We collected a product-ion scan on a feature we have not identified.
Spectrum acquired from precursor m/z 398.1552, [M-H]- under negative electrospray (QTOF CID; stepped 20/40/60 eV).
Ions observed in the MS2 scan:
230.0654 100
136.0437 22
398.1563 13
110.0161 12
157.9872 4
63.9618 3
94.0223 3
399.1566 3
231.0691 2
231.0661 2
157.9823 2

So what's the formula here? C18H26FN3O4S. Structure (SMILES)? C(C)N(CC)S(=O)(=O)c1ccc(F)c(C(=O)NCCC(=O)N2CCCC2)c1. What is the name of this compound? 5-(diethylsulfamoyl)-2-fluoro-N-[3-oxo-3-(pyrrolidin-1-yl)propyl]benzamide.
